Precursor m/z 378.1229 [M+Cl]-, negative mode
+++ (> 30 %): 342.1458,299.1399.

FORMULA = C18H21N3O4
PRECURSOR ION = C18H21ClN3O4-
FRAGMENTS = 342.1458 C18H20N3O4-
GROUPS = amide, alcohol, benzene ring, pyrimidine
SMILES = O=C(NCc1cn(CCO)c(=O)[nH]c1=O)c1ccc2c(c1)CCCC2
INSTRUMENT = Orbitrap ID-X
COLLISION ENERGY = NCE 20
